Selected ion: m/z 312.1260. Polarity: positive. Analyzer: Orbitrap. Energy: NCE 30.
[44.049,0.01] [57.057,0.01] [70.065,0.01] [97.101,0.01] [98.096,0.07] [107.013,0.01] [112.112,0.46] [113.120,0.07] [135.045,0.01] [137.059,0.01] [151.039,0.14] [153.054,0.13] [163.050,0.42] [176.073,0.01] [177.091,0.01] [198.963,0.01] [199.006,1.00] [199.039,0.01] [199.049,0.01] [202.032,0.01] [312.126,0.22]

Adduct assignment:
[M+H]+
Neutral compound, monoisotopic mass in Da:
311.1191
Which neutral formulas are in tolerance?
C8H16ClF2N9 (+0.6 ppm), C15H21NO4S (-1.3 ppm), C10H22ClN5O2S (+1.4 ppm), C16H14FN5O (+1.6 ppm), C16H22FNS2 (+3.1 ppm); 16 CHNOPSFCl formulas within 5 ppm
What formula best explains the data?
C15H21NO4S
From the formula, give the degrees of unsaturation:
6
SMILES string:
CC1CC(C)CN(S(=O)(=O)c2ccc3c(c2)OCCO3)C1
